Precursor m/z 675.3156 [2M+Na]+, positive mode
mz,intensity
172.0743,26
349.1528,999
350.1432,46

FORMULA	C19H22N2O3
PRECURSOR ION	C38H44N4NaO6+
FRAGMENTS	349.1528 C19H22N2NaO3+
SMILES	OC1Cc2ccccc2C1NC(=O)NCCc1ccccc1OC
NAME	3-[(1S,2R)-2-hydroxy-2,3-dihydro-1H-inden-1-yl]-1-[2-(2-methoxyphenyl)ethyl]urea
INSTRUMENT	Bruker timsTOF Pro 2
COLLISION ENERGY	40 eV
CCS	254.7
